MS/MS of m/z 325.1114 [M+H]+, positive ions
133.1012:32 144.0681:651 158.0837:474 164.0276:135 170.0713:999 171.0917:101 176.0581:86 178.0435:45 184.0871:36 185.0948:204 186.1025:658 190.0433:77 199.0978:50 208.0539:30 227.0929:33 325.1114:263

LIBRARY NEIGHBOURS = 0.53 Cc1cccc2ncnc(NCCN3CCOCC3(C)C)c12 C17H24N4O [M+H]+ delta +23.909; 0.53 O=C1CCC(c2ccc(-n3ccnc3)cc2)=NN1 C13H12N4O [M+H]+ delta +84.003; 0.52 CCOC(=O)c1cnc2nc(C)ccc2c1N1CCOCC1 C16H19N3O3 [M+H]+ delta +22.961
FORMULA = C17H16N4OS
FRAGMENTS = 186.1025 C11H12N3+, 170.0713 C10H8N3+, 144.0681 C9H8N2+
GROUPS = amide, benzene ring, thiophene, imidazole
SMILES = CC(=NNC(=O)Cc1cccs1)c1ccc(-n2ccnc2)cc1
INSTRUMENT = Orbitrap ID-X
COLLISION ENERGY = 45% (normalized)
